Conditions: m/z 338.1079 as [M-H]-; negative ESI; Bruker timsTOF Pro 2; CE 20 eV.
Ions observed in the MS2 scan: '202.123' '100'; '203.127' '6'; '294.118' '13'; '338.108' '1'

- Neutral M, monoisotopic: 339.1140
- What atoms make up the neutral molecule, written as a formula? C16H21NO5S
- Main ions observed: 294.118 C15H20NO3S-; 202.123 C13H16NO-
- Structure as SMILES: Cc1cc(C)cc(CCC(=O)N2CCS(=O)(=O)CC2C(=O)O)c1
- Molecule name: 4-[3-(3,5-dimethylphenyl)propanoyl]-1,1-dioxo-1lambda6-thiomorpholine-3-carboxylic acid
